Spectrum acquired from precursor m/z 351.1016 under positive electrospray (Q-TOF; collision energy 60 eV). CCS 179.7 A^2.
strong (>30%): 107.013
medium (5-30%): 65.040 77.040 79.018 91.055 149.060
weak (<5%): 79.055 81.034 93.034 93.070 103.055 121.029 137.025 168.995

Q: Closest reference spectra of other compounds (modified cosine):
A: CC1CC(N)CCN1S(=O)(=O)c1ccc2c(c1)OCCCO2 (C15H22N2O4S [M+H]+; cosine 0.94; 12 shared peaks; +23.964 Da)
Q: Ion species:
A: [M+H]+
Q: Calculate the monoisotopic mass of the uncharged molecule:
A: 350.0936
Q: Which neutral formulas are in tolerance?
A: C16H18N2O5S (+1.9 ppm), C10H16F5N4O2P (+3.5 ppm), C11H18F4N2O4S (+5.7 ppm); 113 CHNOPSFCl formulas within 10 ppm
Q: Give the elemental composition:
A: C16H18N2O5S
Q: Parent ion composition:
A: C16H19N2O5S+
Q: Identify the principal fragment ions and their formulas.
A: 149.060 C9H9O2+; 121.029 C7H5O2+; 107.013 C6H3O2+; 93.034 C6H5O+; 91.055 C7H7+; 79.018 C5H3O+; 77.040 C6H5+; 65.040 C5H5+
Q: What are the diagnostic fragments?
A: 77.040 = phenyl
Q: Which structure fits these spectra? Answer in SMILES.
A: Cc1noc(C2CC2)c1NS(=O)(=O)c1ccc2c(c1)OCCCO2
